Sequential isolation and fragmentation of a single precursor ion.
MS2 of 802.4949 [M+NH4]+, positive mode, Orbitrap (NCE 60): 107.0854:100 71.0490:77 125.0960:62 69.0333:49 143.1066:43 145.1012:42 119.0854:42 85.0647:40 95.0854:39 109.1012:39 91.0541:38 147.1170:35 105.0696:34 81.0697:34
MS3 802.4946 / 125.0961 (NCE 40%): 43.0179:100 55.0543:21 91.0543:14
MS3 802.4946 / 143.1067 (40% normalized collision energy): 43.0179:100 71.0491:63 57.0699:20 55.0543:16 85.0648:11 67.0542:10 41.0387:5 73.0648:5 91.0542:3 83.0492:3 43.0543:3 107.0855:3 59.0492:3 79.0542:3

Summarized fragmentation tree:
C41H72NO14+, minus C33H59NO13 gives C8H13O+
C41H72NO14+, minus C33H57NO12 gives C8H15O2+
- Which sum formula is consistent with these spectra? C41H68O14
- Compound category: Lipids and lipid-like molecules > Steroids and steroid derivatives > Steroidal glycosides
- Propose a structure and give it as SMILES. CC(C)(O)C1CCC(C)(C2C(O)CC3(C)C4CC(O)C5C(C)(C)C(OC6OCC(O)C(O)C6OC6OC(CO)C(O)C(O)C6O)CCC56CC46CCC23C)O1
- Name: Astragaloside III
